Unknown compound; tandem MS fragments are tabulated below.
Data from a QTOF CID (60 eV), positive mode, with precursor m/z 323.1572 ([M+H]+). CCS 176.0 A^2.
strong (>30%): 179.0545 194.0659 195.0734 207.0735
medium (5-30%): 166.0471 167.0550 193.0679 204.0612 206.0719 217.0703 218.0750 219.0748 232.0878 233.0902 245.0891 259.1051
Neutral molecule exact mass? 322.1493. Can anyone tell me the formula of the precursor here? C17H21F2N2O2+. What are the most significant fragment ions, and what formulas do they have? 259.1051 C15H13F2N2+, 245.0891 C14H11F2N2+, 233.0902 C13H11F2N2+, 217.0703 C13H9F2N+, 207.0735 C11H9F2N2+, 195.0734 C10H9F2N2+, 194.0659 C10H8F2N2+, 179.0545 C10H7F2N+. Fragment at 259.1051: C15H13F2N2+. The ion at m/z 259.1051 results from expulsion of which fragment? C2H8O2. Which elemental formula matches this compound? C17H20F2N2O2. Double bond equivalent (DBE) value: 8. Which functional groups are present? methoxy; aniline nitrogen; benzene ring; pyridine; aryl fluoride. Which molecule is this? 7,8-difluoro-N-[(4-methoxyoxan-4-yl)methyl]-2-methylquinolin-4-amine. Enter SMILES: COC1(CNc2cc(C)nc3c(F)c(F)ccc23)CCOCC1.
